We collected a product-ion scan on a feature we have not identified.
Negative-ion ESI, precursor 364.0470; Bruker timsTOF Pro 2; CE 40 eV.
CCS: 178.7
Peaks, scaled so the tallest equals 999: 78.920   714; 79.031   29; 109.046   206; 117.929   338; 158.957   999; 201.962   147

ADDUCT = [M-H]-
FORMULA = C16H17BrFN3O
SMILES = Cc1n[nH]c(C(=O)NC2(Cc3cccc(F)c3)CCC2)c1Br
NAME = 4-bromo-N-{1-[(3-fluorophenyl)methyl]cyclobutyl}-3-methyl-1H-pyrazole-5-carboxamide
